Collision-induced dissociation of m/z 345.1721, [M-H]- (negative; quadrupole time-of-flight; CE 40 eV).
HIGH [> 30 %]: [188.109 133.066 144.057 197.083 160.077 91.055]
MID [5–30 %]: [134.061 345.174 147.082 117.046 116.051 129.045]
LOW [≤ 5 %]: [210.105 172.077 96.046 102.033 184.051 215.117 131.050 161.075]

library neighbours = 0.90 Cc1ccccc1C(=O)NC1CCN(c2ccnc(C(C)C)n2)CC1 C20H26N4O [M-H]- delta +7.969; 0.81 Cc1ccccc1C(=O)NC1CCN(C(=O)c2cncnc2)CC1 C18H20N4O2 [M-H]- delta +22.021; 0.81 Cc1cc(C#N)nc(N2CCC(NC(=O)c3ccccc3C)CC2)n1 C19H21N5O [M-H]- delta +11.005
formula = C21H22N4O
fragments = 197.083 C11H9N4-, 188.109 C12H14NO-, 160.077 C10H10NO-, 144.057 C8H6N3-, 133.066 C9H9O-
smiles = Cc1ccccc1C(=O)NC1CCN(c2cnc3ccccc3n2)CC1
